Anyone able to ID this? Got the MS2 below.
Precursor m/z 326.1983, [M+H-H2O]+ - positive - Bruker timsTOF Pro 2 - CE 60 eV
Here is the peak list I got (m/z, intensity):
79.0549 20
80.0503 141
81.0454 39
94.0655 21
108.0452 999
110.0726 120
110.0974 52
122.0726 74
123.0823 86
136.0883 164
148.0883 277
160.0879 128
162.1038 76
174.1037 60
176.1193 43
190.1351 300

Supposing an [M+H-H2O]+ ion, M works out to 326.1983 + 17.0033 = 343.2016 Da.
Q: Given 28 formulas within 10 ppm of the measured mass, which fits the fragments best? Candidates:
C15H26FN5O3 -1.1 ppm, 100%
C18H25N5O2 +2.2 ppm, 100%
C16H30N3O3P -2.6 ppm, 100%
C15H29N5O2S -7.6 ppm, 100%
Coverage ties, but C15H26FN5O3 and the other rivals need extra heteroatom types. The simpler C18H25N5O2 is right (+2.2 ppm; RDBE 9).
Annotated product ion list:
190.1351 C11H16N3+, loss of C7H8N2O
174.1037 C10H12N3+, loss of C8H12N2O
162.1038 C9H12N3+, loss of C9H12N2O
160.0879 C9H10N3+, loss of C9H14N2O
148.0883 C8H10N3+, loss of C10H14N2O
136.0883 C7H10N3+, loss of C11H14N2O
122.0726 C6H8N3+, loss of C12H16N2O
108.0452 C6H6NO+, loss of C12H18N4
80.0503 C5H6N+, loss of C13H18N4O
Possible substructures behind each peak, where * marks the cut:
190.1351 *C1CN(c2cc(C)nc(C3CC3)n2)C1
Conclusion: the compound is C1(N2CC(C(=O)N(C)C)CC2=O)CN(c2cc(C)nc(C3CC3)n2)C1, formula C18H25N5O2.
